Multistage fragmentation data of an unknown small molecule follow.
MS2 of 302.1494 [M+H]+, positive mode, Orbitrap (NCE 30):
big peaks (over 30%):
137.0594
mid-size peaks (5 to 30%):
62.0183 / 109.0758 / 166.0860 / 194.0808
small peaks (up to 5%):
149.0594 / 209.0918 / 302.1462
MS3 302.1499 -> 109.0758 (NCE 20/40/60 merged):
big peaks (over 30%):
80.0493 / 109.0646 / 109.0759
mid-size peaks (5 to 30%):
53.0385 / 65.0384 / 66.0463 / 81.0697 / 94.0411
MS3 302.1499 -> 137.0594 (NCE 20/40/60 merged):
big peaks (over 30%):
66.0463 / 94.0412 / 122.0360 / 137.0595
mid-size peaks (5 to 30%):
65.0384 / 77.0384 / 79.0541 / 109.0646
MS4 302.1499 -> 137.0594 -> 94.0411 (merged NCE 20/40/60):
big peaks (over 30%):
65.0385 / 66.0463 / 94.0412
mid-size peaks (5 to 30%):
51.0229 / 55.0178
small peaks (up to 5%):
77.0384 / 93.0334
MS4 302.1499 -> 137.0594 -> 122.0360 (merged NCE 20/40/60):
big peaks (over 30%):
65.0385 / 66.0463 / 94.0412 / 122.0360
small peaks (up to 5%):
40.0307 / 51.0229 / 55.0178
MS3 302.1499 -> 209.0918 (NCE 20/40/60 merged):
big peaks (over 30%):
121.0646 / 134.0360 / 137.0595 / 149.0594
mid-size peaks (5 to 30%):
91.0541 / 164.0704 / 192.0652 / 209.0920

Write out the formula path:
C16H20N3O3+ -(C10H11NO3)-> C6H9N2+
C16H20N3O3+ -(C8H11N3O)-> C8H9O2+ -(C2H3O)-> C6H6O+
C16H20N3O3+ -(C8H11N3O)-> C8H9O2+ -(CH3)-> C7H6O2+
C16H20N3O3+ -(C6H7N)-> C10H13N2O3+
formula: C16H19N3O3
smiles: COc1cccc(CNCc2cccnc2)c1OCC(N)=O
